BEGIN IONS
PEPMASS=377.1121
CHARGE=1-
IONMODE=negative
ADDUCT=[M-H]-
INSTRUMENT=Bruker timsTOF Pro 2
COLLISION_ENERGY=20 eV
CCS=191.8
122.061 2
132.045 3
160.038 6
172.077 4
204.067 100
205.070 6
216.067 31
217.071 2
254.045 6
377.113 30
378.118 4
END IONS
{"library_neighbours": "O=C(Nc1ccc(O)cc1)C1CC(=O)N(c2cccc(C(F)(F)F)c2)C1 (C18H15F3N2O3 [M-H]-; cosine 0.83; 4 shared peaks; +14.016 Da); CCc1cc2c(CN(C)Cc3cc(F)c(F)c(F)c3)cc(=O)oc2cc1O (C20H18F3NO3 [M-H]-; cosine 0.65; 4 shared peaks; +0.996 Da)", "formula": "C19H17F3N2O3", "fragments": "254.045 C12H7F3NO2-, 216.067 C12H10NO3-, 204.067 C11H10NO3-, 172.077 C11H10NO-, 160.038 C7H5F3N-", "groups": "amide, lactam, phenol, benzene ring, trifluoromethyl", "smiles": "Cc1ccc(NC(=O)C2CC(=O)N(c3cccc(C(F)(F)F)c3)C2)c(O)c1", "name": "N-(2-hydroxy-4-methylphenyl)-5-oxo-1-[3-(trifluoromethyl)phenyl]pyrrolidine-3-carboxamide"}
